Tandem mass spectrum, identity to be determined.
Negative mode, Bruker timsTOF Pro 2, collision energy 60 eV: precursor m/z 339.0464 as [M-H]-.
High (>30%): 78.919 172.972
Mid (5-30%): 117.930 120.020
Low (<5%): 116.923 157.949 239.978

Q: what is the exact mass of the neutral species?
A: 340.0535
Q: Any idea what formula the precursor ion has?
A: C13H16BrN4O2-
Q: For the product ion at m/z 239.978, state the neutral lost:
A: C5H9NO
Q: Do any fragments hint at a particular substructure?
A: 78.919 = bromide
Q: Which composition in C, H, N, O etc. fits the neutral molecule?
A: C13H17BrN4O2
Q: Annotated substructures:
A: amide; lactam; piperidine; pyrazole; aryl bromide
Q: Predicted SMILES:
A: CCc1n[nH]c(C(=O)N2CCCC3C(=O)NCC32)c1Br
